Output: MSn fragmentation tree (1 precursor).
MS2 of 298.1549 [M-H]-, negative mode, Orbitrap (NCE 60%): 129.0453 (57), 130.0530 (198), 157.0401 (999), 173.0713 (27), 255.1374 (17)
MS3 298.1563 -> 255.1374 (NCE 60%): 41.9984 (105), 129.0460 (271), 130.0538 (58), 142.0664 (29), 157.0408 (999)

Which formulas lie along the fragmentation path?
C17H20N3O2- -(C2H3O)-> C15H17N3O-
Q: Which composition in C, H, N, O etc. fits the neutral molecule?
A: C17H21N3O2
Q: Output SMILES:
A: Cc1ncc(-c2ccc(NC(=O)CCC3CCNC3)cc2)o1
